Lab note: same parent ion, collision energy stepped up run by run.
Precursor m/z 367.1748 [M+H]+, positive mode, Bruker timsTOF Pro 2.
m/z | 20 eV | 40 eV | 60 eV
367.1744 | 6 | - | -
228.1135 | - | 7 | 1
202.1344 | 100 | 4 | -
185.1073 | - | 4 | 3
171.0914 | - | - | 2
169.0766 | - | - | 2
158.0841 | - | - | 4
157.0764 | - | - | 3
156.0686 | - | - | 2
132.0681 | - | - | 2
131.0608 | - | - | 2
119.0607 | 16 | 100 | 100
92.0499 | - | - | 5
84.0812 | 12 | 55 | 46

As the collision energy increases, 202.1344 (C12H16N3+) gives way to 119.0607 (C7H7N2+) as the dominant ion.
List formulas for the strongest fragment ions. 202.1344 C12H16N3+, 119.0607 C7H7N2+, 84.0812 C5H10N+
Write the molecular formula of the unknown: C18H21F3N4O
Annotation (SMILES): O=C(NC1CC(C(F)(F)F)C1)N1CCCCC1c1nc2ccccc2[nH]1
